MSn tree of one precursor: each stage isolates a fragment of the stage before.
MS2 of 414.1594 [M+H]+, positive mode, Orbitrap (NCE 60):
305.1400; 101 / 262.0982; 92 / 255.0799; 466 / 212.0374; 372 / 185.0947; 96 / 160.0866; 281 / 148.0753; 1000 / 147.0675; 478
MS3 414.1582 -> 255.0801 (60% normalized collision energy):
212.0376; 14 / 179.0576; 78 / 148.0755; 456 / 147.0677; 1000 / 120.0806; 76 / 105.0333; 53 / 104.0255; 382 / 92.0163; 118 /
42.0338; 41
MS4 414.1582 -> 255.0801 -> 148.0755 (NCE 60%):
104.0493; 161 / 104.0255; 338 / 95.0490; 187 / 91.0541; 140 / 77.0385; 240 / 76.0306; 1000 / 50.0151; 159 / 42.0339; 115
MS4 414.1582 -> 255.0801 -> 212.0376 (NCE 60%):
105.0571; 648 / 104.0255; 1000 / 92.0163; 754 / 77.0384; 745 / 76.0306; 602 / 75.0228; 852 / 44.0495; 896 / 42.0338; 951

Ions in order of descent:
C20H24N5O3S+ -(C9H9N3)-> C11H15N2O3S+ -(C2H5NO2S)-> C9H10NO+
C20H24N5O3S+ -(C9H9N3)-> C11H15N2O3S+ -(C2H5N)-> C9H10NO3S+
Neutral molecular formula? C20H23N5O3S. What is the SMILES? Cc1cc(-c2cccnc2)nn1CCNC(=O)c1ccc(S(=O)(=O)N(C)C)cc1.
